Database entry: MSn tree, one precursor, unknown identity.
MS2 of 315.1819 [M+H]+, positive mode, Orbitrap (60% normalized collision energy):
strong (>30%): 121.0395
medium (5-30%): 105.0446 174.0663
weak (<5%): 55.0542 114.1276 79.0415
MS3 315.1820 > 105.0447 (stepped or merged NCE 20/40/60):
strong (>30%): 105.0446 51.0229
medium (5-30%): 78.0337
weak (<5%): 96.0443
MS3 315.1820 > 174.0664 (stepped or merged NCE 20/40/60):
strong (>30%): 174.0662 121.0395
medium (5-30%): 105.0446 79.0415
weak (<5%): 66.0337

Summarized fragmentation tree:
C17H23N4O2+ -(C8H15NO)-> C9H8N3O+
Formula: C17H22N4O2
Smiles: CC1(C)CCN(C(=O)CCc2nc(-c3ccncc3)no2)CC1
